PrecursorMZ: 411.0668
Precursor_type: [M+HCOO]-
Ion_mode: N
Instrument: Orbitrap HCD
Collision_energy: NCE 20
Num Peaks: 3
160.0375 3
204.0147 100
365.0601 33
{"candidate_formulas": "C14H17F3N2O2S2 (+0.7 ppm), C12H18ClF3O7 (-2.0 ppm), C10H18Cl2F2N4O4 (+3.5 ppm), C11H15F5N2O4S (+3.6 ppm), C17H16F2N2OS2 (+3.8 ppm); 83 CHNOPSFCl formulas within 5 ppm", "formula": "C14H17F3N2O2S2", "smiles": "O=C(NCC1(O)CSCCSC1)Nc1ccc(C(F)(F)F)cc1"}
